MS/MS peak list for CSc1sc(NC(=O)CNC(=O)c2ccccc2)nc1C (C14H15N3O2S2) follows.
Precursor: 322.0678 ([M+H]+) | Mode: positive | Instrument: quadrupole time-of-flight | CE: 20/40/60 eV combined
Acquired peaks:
m/z | Height | Annotation
----- | ----- | -----
77.039 | 187 | C6H5+
105.034 | 466 | C7H5O+
113.018 | 88 | C4H5N2S+
128.971 | 30 | C4H3NS2+
134.061 | 43 | C8H8NO+
143.994 | 28 | C5H6NS2+
145.997 | 231 | C4H6N2S2+
161.021 | 999 | C5H9N2S2+
162.055 | 40 | C9H8NO2+
163.017 | 95 | 
322.068 | 29 | C14H16N3O2S2+
Collision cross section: 176.6
